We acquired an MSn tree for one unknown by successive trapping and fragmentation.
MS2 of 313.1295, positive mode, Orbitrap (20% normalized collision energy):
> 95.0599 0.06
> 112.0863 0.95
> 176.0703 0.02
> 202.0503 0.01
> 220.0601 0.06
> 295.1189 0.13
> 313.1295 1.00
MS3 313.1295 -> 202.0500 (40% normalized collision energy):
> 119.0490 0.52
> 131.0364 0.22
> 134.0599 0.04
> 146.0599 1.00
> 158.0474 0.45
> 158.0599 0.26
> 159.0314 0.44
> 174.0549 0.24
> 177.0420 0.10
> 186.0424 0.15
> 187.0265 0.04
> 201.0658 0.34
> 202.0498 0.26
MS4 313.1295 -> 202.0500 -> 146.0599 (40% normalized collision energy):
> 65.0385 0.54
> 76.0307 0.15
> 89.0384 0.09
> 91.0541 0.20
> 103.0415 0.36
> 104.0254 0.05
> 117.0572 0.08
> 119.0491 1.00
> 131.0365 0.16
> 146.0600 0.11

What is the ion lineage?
C16H17N4O3+ -(C5H9N3)-> C11H8NO3+ -(C2O2)-> C9H8NO+
Which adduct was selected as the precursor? [M+H]+. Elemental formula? C16H16N4O3. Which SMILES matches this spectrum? COc1ccc2c(=O)c(C(=O)NCCc3cnc[nH]3)c[nH]c2c1.
